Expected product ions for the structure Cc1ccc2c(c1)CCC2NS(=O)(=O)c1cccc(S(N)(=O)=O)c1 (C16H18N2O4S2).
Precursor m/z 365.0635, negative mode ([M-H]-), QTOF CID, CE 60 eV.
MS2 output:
63.9625 | 17; 78.9734 | 49; 79.9813 | 81; 91.0430 | 21; 107.0612 | 45; 155.0049 | 100; 171.0236 | 44; 234.9842 | 17
CCS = 184.1
